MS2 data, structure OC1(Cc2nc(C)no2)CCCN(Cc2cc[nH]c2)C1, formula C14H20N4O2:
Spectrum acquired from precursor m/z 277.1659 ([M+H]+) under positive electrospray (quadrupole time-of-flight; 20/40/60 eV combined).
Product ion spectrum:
80.050:100[C5H6N+] 82.065:2[C5H8N+] 84.081:2[C5H10N+] 94.066:3[C6H8N+] 96.081:46[C6H10N+] 111.092:7[C6H11N2+] 122.061:5[C7H8NO+] 124.077:2[C7H10NO+] 168.059:4 180.114:30[C9H14N3O+] 198.125:95[C9H16N3O2+] 277.165:5[C14H21N4O2+]
Ion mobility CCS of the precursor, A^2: 163.4
